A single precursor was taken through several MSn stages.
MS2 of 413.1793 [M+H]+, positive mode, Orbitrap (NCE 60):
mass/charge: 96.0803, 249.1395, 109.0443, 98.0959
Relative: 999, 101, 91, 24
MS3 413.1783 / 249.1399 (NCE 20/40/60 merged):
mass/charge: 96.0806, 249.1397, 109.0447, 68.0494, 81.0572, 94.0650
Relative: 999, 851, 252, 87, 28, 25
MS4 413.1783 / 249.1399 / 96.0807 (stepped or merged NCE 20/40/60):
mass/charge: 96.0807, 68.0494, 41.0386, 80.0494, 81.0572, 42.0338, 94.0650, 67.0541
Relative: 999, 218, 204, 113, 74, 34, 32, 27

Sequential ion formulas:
C22H23F2N4O2+, minus C8H5FN2O gives C14H18FN2O+, minus C8H8FNO gives C6H10N+
Which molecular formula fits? C22H22F2N4O2. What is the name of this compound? 2-{2-[3-(4-FLUOROPHENYL)-1,2,4-OXADIAZOL-5-YL]PIPERIDIN-1-YL}-N-[(4-FLUOROPHENYL)METHYL]ACETAMIDE. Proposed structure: O=C(CN1CCCCC1c1nc(-c2ccc(F)cc2)no1)NCc1ccc(F)cc1.
